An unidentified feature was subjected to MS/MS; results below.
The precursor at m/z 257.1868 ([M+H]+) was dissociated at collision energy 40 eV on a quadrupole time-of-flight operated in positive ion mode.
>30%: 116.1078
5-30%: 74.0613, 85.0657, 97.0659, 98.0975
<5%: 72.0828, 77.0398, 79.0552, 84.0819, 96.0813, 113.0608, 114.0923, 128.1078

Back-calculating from [M+H]+, 257.1868 - 1.0073 yields a neutral mass of 256.1795 Da.
Against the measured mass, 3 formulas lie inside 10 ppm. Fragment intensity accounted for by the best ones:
C13H24N2O3 +3.2 ppm, 98%
C11H21FN6 -6.4 ppm, 12%
C13H24F4 -7.4 ppm, 0%
m/z 116.1078 fits C13H24N2O3 (as C6H14NO+) and rules out C11H21FN6.
We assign C13H24N2O3, which fits the MS/MS peaks best (+3.2 ppm; RDBE = 3).
Annotated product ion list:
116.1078 C6H14NO+, loss of C7H11NO2
98.0975 C6H12N+, loss of C7H13NO3
97.0659 C6H9O+, loss of C7H16N2O2
85.0657 C5H9O+, loss of C8H16N2O2
74.0613 C3H8NO+, loss of C10H17NO2
Fragment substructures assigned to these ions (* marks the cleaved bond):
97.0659 *CC1(*)CCOCC1
Output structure CCC1CN(C(=O)C2(CN)CCOCC2)CCO1, formula C13H24N2O3.
